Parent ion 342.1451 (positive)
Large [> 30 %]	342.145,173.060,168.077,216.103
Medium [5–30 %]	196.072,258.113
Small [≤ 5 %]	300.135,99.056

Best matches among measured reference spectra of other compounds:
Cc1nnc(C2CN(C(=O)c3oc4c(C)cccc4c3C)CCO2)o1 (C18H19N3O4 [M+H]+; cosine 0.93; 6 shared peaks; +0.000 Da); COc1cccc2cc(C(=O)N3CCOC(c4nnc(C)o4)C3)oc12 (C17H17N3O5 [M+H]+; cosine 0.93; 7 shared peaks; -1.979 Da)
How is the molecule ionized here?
[M+H]+
Formula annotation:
C18H19N3O4
Q: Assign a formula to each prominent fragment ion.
258.113 C15H16NO3+, 216.103 C13H14NO2+, 196.072 C8H10N3O3+, 173.060 C11H9O2+, 168.077 C7H10N3O2+
Assign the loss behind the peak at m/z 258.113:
C3H4N2O
Structure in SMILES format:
Cc1nnc(C2CN(C(=O)c3cc4cc(C)c(C)cc4o3)CCO2)o1
Instrument:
Bruker timsTOF Pro 2
Which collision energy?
20 eV
Collision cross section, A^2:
180.7
